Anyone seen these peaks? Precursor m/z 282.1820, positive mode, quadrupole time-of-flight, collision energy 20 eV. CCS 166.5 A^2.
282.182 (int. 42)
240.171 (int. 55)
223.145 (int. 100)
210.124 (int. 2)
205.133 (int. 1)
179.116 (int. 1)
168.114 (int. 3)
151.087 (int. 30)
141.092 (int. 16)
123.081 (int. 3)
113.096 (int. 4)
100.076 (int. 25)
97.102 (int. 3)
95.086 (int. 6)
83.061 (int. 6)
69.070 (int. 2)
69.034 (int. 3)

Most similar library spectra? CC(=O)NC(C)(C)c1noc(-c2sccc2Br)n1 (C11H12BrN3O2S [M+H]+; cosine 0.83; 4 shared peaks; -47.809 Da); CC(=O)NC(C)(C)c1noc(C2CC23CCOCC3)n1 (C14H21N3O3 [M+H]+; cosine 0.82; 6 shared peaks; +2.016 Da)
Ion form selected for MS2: [M+H]+
MONOISOTOPIC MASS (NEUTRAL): 281.1739
Possible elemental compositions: C14H23N3O3 (+2.8 ppm), C12H20FN7 (-6.0 ppm), C8H24N7O2P (+6.5 ppm); 11 CHNOPSFCl formulas within 10 ppm
MolecularFormula: C14H23N3O3
Major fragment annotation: 240.171 C12H22N3O2+; 223.145 C12H19N2O2+; 151.087 C8H11N2O+
Neutral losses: C2H2O (ketene) to 240.171
Which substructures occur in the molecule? amide
Can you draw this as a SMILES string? CC(=O)NC(C)(C)c1noc(C2CCOC2C(C)C)n1
